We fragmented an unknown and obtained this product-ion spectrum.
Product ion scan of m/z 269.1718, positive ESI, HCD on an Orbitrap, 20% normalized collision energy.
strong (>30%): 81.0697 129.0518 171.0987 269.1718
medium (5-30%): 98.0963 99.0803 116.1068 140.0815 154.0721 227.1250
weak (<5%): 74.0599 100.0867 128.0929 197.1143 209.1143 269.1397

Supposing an [M+H]+ ion, M works out to 269.1718 - 1.0073 = 268.1645 Da.
Mass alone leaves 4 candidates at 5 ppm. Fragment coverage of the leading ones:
C11H20N6O2 -0.9 ppm, 100%
C13H23F3O2 -1.8 ppm, 61%
C16H22F2O +2.4 ppm, 19%
Only C11H20N6O2 explains m/z 116.1068, assigning it to C6H14NO+; C13H23F3O2 does not.
Looks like C11H20N6O2 is the answer: fragments fit, -0.9 ppm, RDBE 5.
Key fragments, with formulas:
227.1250 C8H15N6O2+, loss of propene (C3H6)
171.0987 C5H11N6O+, loss of C6H10O
154.0721 C5H8N5O+, loss of C6H13NO
129.0518 C2H5N6O+, loss of C9H16O
116.1068 C6H14NO+, loss of C5H7N5O
99.0803 C6H11O+, loss of C5H10N6O
98.0963 C6H12N+, loss of C5H9N5O2
81.0697 C6H9+, loss of C5H12N6O2
74.0599 C3H8NO+, loss of C8H13N5O
Fragment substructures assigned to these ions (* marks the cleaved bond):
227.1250 *n1nnc(NC(=O)NC2CCOC2CC)n1
171.0987 *NC(=O)Nc1nnn(C(C)C)n1
154.0721 *C(=O)Nc1nnn(C(C)C)n1
129.0518 *NC(=O)Nc1nnn(*)n1
Verdict: CCC1OCCC1NC(=O)Nc1nnn(C(C)C)n1 (formula C11H20N6O2).
